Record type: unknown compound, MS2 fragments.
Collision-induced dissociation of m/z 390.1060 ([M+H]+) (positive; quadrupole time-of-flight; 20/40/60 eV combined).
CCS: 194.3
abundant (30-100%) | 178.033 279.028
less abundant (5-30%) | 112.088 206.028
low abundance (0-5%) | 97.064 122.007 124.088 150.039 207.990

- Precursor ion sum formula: C17H20N5O2S2+
- Molecular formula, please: C17H19N5O2S2
- Output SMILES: Cc1cc(NC(=O)CSc2nc3sc4c(c3c(=O)n2C)CCC4)n(C)n1
